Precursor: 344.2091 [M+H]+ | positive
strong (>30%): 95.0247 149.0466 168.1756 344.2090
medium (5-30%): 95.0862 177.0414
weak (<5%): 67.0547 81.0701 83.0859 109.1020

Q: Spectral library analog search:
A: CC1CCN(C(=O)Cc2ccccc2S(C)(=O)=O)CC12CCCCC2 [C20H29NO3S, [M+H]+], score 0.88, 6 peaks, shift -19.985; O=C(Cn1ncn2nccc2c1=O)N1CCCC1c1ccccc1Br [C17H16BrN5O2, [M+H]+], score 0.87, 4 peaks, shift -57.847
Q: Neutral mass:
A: 343.2008
Q: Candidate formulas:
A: C12H31Cl2N7 (+0.1 ppm), C10H27ClFN9O (+2.1 ppm), C18H25N5O2 (+2.9 ppm), C13H23F2N9 (-7.6 ppm); 27 CHNOPSFCl formulas within 10 ppm
Q: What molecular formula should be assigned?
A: C18H25N5O2
Q: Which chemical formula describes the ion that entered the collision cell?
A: C18H26N5O2+
Q: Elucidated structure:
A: C(=O)(Cn1ncn2nccc2c1=O)N1CCCC2(CCCCCC2)C1
Q: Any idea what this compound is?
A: 5-(2-{2-azaspiro[5.6]dodecan-2-yl}-2-oxoethyl)-4H,5H-pyrazolo[1,5-d][1,2,4]triazin-4-one
Q: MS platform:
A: Bruker timsTOF Pro 2
Q: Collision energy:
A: 20/40/60 eV combined
Q: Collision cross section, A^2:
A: 181.2
